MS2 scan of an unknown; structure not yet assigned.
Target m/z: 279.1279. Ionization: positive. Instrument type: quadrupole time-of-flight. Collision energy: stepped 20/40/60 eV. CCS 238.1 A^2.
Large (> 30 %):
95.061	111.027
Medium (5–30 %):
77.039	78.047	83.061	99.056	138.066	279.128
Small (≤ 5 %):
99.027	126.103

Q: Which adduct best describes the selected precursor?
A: [M+H]+
Q: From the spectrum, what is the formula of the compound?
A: C13H18N4OS
Q: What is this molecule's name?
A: 3-methyl-3-[(1-methyl-1H-pyrazol-4-yl)methyl]-1-[(5-methylthiophen-2-yl)methyl]urea
Q: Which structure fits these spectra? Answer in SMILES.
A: Cc1ccc(CNC(=O)N(C)Cc2cnn(C)c2)s1
